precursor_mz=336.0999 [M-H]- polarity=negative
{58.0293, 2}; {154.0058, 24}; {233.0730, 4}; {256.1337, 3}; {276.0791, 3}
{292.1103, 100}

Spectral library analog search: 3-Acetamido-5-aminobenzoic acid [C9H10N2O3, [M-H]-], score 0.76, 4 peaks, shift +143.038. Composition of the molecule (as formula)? C17H20ClNO4. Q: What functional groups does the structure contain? carboxylic acid; amide; methoxy; benzene ring; aryl chloride. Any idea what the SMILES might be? O(C)c1ccc(C(NC(=O)CC2=CCCCC2)C(=O)O)cc1Cl. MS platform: Orbitrap ID-X. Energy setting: NCE 15/20/60 merged.
